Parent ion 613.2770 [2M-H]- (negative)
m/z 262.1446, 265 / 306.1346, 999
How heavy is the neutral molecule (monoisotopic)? 307.1420. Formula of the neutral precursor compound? C16H21NO5. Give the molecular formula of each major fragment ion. 306.1346 C16H20NO5-; 262.1446 C15H20NO3-. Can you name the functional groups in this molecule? carboxylic acid, amide, methoxy, pyrrolidine, furan. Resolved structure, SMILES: COCc1ccc(C(=O)N2C(C(=O)O)CC3CCCCC32)o1. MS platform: Bruker timsTOF Pro 2. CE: 40 eV. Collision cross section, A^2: 247.6.
